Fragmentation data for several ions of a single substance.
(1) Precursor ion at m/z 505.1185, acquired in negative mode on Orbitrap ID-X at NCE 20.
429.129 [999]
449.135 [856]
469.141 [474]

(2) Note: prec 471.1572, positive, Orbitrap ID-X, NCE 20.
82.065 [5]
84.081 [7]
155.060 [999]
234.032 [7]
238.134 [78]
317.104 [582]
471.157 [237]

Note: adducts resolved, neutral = 470.1491 from 505.1185 as [M+Cl]-, 470.1499 from 471.1572 as [M+H]+.
- Empirical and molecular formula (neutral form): C23H21F3N6S
- Write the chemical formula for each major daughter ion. from the [M+H]+ precursor, 317.104 C13H16F3N4S+; 238.134 C15H16N3+; 155.060 C10H7N2+
- Chemical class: Organoheterocyclic compounds > Thienopyrimidines
- Structure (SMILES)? N#Cc1cc2cc(CN3CCC(Nc4ncnc5sc(CC(F)(F)F)cc45)CC3)ccc2[nH]1
